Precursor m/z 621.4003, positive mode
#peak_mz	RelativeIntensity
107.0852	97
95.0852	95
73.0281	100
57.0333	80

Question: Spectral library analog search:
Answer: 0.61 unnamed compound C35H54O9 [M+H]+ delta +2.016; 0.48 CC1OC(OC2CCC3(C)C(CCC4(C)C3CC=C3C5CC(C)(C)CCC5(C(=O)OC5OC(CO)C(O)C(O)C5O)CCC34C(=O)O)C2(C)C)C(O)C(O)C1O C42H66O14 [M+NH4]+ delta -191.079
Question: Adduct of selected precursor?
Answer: [M+H]+
Question: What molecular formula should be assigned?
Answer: C35H56O9
Question: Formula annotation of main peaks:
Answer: 107.0852 C8H11+, 95.0852 C7H11+, 73.0281 C3H5O2+, 57.0333 C3H5O+
Question: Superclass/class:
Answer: Steroids and steroid derivatives / Steroidal glycosides
Question: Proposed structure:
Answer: C1C(C)C2C3(OC1C(C(C)(C)O)O3)C(O)C1(C)C3CCC4C(C)(C)C(OC5OCC(O)C(O)C5O)CCC45CC35CCC21C
Question: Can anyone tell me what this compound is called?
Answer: Cimigenol 3-O-beta-D-xylopyranoside
Question: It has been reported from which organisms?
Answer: Actaea racemosa, Actaea cimicifuga, Actaea elata, Actaea japonica, among others
Question: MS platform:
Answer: Orbitrap ID-X
Question: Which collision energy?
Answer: NCE 60
